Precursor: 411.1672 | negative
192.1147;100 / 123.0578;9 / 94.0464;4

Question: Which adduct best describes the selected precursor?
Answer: [M+HCOO]-
Question: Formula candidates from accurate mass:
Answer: C20H22N4O3 (-0.5 ppm), C17H26ClF3N2O (+1.2 ppm), C10H23ClF4N8 (+5.4 ppm), C18H19FN8 (-7.3 ppm); 66 CHNOPSFCl formulas within 10 ppm
Question: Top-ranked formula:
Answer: C20H22N4O3
Question: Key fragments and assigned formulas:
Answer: 192.1147 C10H14N3O-; 123.0578 C6H7N2O-
Question: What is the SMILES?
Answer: COc1ccnc(N2CCN(C(=O)NCc3cc4ccccc4o3)CC2)c1
Question: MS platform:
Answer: Bruker timsTOF Pro 2
Question: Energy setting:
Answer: 40 eV
Question: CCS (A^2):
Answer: 275.2
